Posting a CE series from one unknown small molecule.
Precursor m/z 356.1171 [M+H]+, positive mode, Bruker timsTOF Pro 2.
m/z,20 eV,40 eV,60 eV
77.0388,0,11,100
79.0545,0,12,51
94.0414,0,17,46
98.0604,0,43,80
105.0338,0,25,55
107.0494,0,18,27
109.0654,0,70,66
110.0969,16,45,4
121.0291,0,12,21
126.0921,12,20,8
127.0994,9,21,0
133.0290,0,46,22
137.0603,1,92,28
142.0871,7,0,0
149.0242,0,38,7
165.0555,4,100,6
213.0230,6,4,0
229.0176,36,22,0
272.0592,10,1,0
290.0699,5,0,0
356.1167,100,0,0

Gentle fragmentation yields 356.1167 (C16H22NO6S+) as the main ion, while stronger fragmentation makes 77.0388 (C6H5+) the main ion.
Formula: C16H21NO6S
Smiles: COc1ccc(S(=O)(=O)N2CCOC3CCCC32)cc1CC(=O)O
